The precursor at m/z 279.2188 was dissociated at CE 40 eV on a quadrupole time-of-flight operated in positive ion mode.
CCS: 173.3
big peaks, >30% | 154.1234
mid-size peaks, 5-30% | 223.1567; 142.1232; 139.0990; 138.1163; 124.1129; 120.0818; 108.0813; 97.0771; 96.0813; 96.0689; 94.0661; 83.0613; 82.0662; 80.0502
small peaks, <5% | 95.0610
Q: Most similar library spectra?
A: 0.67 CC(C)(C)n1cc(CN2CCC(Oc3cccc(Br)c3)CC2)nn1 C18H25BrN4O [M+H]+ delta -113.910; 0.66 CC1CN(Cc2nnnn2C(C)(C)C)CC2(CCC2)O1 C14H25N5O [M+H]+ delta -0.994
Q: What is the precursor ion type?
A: [M+H]+
Q: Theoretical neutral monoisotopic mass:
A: 278.2107
Q: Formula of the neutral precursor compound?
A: C15H26N4O
Q: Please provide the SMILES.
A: CC1CN(Cc2cn(C(C)(C)C)nn2)CC(C2CC2)O1
Q: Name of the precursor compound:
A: 4-[(1-tert-butyl-1H-1,2,3-triazol-4-yl)methyl]-2-cyclopropyl-6-methylmorpholine
